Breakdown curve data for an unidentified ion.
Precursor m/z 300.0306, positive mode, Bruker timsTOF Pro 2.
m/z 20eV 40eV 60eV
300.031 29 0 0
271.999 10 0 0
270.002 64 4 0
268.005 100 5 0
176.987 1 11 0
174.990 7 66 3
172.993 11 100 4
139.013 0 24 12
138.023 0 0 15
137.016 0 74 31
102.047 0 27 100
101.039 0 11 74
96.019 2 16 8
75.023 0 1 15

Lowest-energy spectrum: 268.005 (C11H8Cl2N3O+) on top. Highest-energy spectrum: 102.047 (C8H6+) on top.
1. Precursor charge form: [M+H]+
2. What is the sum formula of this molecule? C12H11Cl2N3O2
3. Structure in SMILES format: Clc1cc(Cl)cc(CCn2cnc(C(=O)OC)n2)c1
